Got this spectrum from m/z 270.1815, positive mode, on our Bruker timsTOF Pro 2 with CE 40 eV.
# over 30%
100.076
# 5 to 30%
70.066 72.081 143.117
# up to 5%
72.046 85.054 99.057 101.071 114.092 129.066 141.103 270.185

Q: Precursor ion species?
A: [M+H]+
Q: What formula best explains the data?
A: C13H23N3O3
Q: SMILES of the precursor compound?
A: CC(C)N1CCN(C(=O)C2CN(C)CCO2)CC1=O
